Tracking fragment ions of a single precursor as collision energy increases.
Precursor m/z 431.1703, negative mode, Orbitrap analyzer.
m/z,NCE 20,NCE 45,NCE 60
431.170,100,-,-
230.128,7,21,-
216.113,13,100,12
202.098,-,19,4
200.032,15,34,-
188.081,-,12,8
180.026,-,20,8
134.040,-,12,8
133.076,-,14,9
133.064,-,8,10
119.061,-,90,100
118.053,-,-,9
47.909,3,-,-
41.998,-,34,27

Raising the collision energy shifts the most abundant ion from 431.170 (C22H22F3N4O2-) to 119.061 (C7H7N2-).
Precursor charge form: [M-H]-. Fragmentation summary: 230.128 C13H16N3O-; 216.113 C12H14N3O-; 202.098 C11H12N3O-; 188.081 C10H10N3O-; 134.040 C8H5FN-; 133.076 C8H9N2-; 119.061 C7H7N2-; 41.998 CNO-. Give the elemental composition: C22H23F3N4O2. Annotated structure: Cc1cc(-c2nnc(C3CCC3)o2)c(C)n1CC(=O)NCc1ccccc1C(F)(F)F.
